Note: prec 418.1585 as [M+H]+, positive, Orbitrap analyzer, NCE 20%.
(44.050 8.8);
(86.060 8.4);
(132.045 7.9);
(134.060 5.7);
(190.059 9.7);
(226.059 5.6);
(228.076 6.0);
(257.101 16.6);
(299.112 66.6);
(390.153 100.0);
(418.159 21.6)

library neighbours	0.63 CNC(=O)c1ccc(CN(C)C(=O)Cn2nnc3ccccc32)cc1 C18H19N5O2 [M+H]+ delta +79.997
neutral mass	417.1525
candidate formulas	C15H25FN7O2PS (0.0 ppm), C15H26ClF6NO3 (+1.6 ppm), C13H23ClF3N7O3 (+2.2 ppm), C19H18F3N7O (-3.0 ppm); 80 CHNOPSFCl formulas within 5 ppm
formula	C19H18F3N7O
fragments	299.112 C13H14F3N4O+; 257.101 C11H12F3N4+; 226.059 C10H7F3N3+; 190.059 C7H7F3N3+; 134.060 C8H8NO+; 132.045 C8H6NO+; 86.060 C4H8NO+; 44.050 C2H6N+
smiles	C1C2CN(C(=O)Cn3nnc4ccccc43)CC2CN1c1nccc(C(F)(F)F)n1
